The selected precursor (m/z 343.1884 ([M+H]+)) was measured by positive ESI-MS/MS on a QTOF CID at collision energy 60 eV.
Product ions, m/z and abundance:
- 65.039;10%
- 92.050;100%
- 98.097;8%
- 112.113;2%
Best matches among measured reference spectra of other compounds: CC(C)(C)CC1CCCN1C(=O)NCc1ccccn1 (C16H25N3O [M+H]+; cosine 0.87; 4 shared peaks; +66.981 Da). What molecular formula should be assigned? C17H22N6O2. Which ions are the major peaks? 98.097 C6H12N+, 92.050 C6H6N+, 65.039 C5H5+. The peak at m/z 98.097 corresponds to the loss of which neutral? C11H11N5O2. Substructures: amide, pyridine. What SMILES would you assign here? Cc1cccc(C(=O)Nc2ncn(CC(=O)N3CCCCCC3)n2)n1. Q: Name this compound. N-{1-[2-(azepan-1-yl)-2-oxoethyl]-1H-1,2,4-triazol-3-yl}-6-methylpyridine-2-carboxamide.
